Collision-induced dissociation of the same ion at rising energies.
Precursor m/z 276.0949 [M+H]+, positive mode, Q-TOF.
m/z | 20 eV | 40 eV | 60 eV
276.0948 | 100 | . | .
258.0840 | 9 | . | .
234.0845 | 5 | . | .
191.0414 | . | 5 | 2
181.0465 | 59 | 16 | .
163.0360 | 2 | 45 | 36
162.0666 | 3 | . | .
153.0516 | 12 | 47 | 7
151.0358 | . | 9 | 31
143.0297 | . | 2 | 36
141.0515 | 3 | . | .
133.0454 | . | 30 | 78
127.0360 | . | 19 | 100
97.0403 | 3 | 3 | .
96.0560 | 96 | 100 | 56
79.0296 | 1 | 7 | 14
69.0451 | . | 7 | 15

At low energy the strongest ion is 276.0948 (C14H12F2N3O+), but at high energy 127.0360 (C7H5F2+) outgrows it.
Question: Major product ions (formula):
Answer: 181.0465 C10H7F2O+; 163.0360 C10H5F2+; 153.0516 C9H7F2+; 151.0358 C9H5F2+; 143.0297 C10H4F+; 127.0360 C7H5F2+; 96.0560 C4H6N3+; 79.0296 C4H3N2+
Question: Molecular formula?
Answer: C14H11F2N3O
Question: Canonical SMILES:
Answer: O=C(Nc1cnccn1)C1CC1c1ccc(F)cc1F
